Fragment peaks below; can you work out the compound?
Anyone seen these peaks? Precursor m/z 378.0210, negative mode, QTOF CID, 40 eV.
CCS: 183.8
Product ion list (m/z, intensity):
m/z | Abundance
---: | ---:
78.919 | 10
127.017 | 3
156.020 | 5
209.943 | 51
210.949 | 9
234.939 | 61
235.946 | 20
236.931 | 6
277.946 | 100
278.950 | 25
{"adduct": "[M-H]-", "formula": "C14H14BrN5O3", "smiles": "CC(=O)NC(C)(C)c1noc(-c2cc(Br)cc3[nH]c(=O)[nH]c23)n1"}
